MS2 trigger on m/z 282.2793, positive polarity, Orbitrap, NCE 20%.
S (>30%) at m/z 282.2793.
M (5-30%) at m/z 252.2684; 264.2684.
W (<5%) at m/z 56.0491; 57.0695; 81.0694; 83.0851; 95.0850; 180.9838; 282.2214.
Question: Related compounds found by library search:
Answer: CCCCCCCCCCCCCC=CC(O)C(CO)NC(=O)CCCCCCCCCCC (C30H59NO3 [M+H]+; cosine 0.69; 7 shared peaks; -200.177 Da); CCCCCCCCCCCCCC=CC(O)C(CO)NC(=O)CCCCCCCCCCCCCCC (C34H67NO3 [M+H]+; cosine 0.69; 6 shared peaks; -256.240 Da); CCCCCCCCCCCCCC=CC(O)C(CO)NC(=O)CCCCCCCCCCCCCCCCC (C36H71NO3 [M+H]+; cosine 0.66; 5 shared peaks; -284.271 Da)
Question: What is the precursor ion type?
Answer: [M+H-H2O]+
Question: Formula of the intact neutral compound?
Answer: C18H37NO2
Question: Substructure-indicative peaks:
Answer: 264.2684 = d18:1 sphingoid base; 57.0695 = butyl cation
Question: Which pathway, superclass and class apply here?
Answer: Fatty acids; Sphingolipids
Question: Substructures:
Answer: alcohol, primary amine, long alkyl chain
Question: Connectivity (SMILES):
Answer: CCCCCCCCCCCCCC=CC(O)C(N)CO
Question: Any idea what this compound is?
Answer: sphingosine
